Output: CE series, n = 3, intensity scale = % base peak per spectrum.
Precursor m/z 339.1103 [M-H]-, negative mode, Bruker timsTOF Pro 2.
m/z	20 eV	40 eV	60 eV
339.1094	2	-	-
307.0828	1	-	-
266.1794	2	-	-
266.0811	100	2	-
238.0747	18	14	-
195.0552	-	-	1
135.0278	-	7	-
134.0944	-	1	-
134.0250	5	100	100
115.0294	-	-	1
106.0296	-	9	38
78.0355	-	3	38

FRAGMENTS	134.0250 C7H4NO2-; 106.0296 C6H4NO-; 78.0355 C5H4N-
FORMULA	C17H16N4O4
SMILES	COC(=O)COc1ccc(NC(=O)c2ccc3c(c2)nnn3C)cc1
